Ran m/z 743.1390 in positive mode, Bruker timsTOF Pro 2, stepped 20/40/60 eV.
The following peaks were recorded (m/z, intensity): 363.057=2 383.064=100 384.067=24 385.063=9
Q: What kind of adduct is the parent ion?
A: [2M+Na]+
Q: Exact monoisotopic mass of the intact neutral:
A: 360.0744
Q: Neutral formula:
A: C18H14F2N2O2S
